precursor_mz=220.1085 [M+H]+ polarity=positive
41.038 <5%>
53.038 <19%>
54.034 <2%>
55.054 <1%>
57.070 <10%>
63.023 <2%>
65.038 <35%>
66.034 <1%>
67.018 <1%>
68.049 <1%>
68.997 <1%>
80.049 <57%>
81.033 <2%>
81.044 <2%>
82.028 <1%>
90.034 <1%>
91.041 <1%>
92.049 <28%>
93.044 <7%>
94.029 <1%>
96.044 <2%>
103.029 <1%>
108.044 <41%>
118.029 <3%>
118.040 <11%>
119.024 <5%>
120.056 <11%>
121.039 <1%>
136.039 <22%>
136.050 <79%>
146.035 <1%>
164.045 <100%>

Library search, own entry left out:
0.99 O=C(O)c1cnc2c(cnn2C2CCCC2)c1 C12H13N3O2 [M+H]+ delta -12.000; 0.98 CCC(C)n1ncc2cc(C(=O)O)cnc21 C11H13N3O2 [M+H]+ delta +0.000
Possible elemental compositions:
C11H13N3O2 (+2.0 ppm), C8H14FN3O3 (-3.2 ppm)
Formula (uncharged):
C11H13N3O2
Write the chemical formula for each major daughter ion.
164.045 C7H6N3O2+, 136.050 C6H6N3O+, 118.040 C6H4N3+
Characteristic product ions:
57.070 = butyl cation
Which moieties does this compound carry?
carboxylic acid, pyridine, pyrazole
Candidate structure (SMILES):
CC(C)Cn1ncc2cc(C(=O)O)cnc21
Instrument:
Orbitrap ID-X
Energy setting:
NCE 60%
